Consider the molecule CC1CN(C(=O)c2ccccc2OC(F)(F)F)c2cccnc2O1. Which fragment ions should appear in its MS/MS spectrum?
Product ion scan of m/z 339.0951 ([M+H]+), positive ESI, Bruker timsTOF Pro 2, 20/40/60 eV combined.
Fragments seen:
- 74.016, Intensität 3
- 75.023, Intensität 9 C6H3+
- 95.030, Intensität 53
- 123.025, Intensität 46
- 189.017, Intensität 100 C8H4F3O2+
- 339.096, Intensität 46 C16H14F3N2O3+
